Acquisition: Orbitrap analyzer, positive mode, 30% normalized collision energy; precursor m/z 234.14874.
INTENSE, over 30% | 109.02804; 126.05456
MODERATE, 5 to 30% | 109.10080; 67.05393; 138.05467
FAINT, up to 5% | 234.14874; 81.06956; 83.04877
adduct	[M+H-H2O]+
formula	C14H21NO3
groups	amide; alcohol; furan
smiles	Cc1ccc(C(=O)NCC2(O)CCCCCC2)o1
